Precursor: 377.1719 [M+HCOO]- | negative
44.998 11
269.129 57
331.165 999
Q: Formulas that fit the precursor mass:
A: C18H24N2O4 (+0.3 ppm), C18H30ClFS (-1.1 ppm), C15H25FN2O5 (-3.2 ppm), C13H24F4N2O3 (+4.2 ppm); 19 CHNOPSFCl formulas within 5 ppm
Q: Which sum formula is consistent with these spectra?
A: C18H24N2O4
Q: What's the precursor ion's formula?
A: C19H25N2O6-
Q: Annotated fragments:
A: 331.165 C18H23N2O4-; 269.129 C16H17N2O2-
Q: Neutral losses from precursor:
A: CH2O2 (formic acid from the adduct) to 331.165
Q: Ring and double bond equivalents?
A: 8
Q: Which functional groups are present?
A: amide, alcohol, methoxy, benzene ring, indole
Q: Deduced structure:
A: COc1ccc2cc(C(=O)NCC3(OCCO)CCCC3)[nH]c2c1
Q: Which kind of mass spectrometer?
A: Orbitrap ID-X
Q: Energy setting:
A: 20% (normalized)
